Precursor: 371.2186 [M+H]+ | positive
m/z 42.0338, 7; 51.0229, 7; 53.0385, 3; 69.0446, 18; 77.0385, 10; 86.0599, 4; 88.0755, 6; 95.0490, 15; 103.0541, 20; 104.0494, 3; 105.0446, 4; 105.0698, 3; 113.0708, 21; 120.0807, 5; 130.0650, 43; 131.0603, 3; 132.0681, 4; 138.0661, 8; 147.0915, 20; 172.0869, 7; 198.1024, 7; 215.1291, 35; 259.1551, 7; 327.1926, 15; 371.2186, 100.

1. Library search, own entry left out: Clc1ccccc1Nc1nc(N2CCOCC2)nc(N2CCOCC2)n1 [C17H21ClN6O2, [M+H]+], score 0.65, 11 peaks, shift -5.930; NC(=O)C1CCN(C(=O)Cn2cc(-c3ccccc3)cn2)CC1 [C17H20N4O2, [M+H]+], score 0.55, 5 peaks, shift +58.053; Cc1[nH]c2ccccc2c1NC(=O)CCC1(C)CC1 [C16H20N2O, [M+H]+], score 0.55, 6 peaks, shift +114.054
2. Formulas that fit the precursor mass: C15H31FN2O7 (-0.6 ppm), C19H26N6O2 (-1.1 ppm), C16H35FN2O2S2 (-2.9 ppm); 29 CHNOPSFCl formulas within 5 ppm
3. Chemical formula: C19H26N6O2
4. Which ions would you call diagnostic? 77.0385 = phenyl
5. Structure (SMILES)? Cc1ccc(C)c(Nc2nc(N3CCOCC3)nc(N3CCOCC3)n2)c1
6. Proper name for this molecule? N-(2,5-dimethylphenyl)-4,6-di(morpholin-4-yl)-1,3,5-triazin-2-amine
7. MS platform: Orbitrap ID-X, MSn scans merged into one pseudo-MS2
8. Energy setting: stepped or merged NCE 20/40/60
